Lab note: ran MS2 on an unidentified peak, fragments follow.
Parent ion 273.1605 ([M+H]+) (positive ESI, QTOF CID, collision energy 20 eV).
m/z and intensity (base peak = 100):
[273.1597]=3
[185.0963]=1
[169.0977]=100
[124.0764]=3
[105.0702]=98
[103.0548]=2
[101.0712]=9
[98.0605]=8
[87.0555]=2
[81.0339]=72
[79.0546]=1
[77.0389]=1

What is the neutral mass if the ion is [M+H]+? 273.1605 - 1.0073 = 272.1532 Da.
Within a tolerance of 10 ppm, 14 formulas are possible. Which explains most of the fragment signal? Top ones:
C13H21FN2O3 -1.5 ppm, 99%
C16H20N2O2 +2.7 ppm, 100%
C13H24N2O2S -9.6 ppm, 99%
Result: C16H20N2O2 (+2.7 ppm, RDBE 8). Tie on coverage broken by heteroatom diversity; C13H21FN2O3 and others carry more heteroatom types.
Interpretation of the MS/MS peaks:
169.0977 C8H13N2O2+, loss of C8H8
105.0702 C8H9+, loss of C8H12N2O2
101.0712 C4H9N2O+, loss of C12H12O
98.0605 C5H8NO+, loss of C11H13NO
81.0339 C5H5O+, loss of C11H16N2O
Possible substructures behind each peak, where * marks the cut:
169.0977 *N(C)CC(=O)NCc1ccco1
105.0702 *C(C)c1ccccc1
101.0712 *CNC(=O)CN(*)C
98.0605 *NCc1ccco1
Verdict: CC(c1ccccc1)N(C)CC(=O)NCc1ccco1 (formula C16H20N2O2).
